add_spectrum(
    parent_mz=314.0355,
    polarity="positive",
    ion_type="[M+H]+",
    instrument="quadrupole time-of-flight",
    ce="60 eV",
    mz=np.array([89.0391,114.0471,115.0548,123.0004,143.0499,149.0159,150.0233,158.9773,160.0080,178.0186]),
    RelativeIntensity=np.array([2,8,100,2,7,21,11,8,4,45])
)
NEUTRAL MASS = 313.0272
PRECURSOR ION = C14H14Cl2NO3+
FRAGMENTS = 160.0080 C10H5Cl+; 158.9773 C7H5Cl2+; 150.0233 C9H7Cl+; 149.0159 C9H6Cl+; 143.0499 C10H7O+; 115.0548 C9H7+; 114.0471 C9H6+
FORMULA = C14H13Cl2NO3
RDBE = 8
GROUPS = carboxylic acid, amide, benzene ring, aryl chloride
SMILES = c1(Cl)cc(Cl)ccc1C1CC1C(=O)NC1(C(=O)O)CC1
